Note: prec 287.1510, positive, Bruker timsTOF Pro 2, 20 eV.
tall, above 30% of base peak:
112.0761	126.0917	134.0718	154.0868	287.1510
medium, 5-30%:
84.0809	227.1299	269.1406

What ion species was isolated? [M+H]+
What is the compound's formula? C15H18N4O2
SMILES: CC(=O)N1CCCC(C(=O)Nc2ccc3c[nH]nc3c2)C1
